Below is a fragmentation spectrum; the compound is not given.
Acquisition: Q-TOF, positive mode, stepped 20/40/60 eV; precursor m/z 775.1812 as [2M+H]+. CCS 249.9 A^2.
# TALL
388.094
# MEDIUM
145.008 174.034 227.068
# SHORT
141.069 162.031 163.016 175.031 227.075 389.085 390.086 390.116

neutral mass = 387.0864
precursor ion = C32H33F6N6O6S2+
formula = C16H16F3N3O3S
groups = sulfonamide; benzene ring; pyrazole; trifluoromethyl
smiles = Cn1ccc(S(=O)(=O)N2CC=C(c3cccc(OC(F)(F)F)c3)CC2)n1
